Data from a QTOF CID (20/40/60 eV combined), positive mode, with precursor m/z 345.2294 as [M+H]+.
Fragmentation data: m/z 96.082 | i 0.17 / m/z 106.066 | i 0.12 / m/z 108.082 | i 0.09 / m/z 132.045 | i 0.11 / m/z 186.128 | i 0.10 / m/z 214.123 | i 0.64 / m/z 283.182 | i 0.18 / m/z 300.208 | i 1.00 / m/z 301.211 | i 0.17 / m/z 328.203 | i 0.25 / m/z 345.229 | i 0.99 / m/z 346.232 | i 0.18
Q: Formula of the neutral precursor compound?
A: C19H28N4O2
Q: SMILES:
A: NC(=O)C1CCCN1Cc1cccc(NC(=O)C2CCCC(N)C2)c1
Q: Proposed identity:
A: 1-{[3-(3-aminocyclohexaneamido)phenyl]methyl}pyrrolidine-2-carboxamide
